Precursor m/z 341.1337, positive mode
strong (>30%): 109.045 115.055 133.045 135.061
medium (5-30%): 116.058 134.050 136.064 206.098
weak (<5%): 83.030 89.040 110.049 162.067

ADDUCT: [M+H]+
FORMULA: C16H21FN2O3S
DIAGNOSTIC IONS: 109.045 = fluorobenzyl
GROUPS: amide; sulfone; tertiary amine; benzene ring; aryl fluoride
SMILES: O=C(NCCN1CCS(=O)(=O)CC1)C1(c2ccccc2F)CC1
INSTRUMENT: Bruker timsTOF Pro 2
COLLISION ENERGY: 60 eV
CCS: 181.8
